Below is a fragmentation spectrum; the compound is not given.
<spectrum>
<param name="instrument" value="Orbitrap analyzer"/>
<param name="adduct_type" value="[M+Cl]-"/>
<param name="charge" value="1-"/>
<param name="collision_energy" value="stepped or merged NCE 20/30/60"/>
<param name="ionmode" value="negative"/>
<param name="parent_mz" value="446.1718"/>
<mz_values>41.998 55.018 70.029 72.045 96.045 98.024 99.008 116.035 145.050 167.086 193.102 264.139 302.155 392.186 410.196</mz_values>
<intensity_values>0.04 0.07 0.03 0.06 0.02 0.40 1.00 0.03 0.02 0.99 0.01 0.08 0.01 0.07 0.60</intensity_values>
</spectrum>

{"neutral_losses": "ClH (hydrogen chloride) to 410.196", "formula": "C24H29NO5", "smiles": "CCOC(=O)C(C)CC(Cc1ccc(-c2ccccc2)cc1)NC(=O)CCC(=O)O", "name": "Sacubitril"}
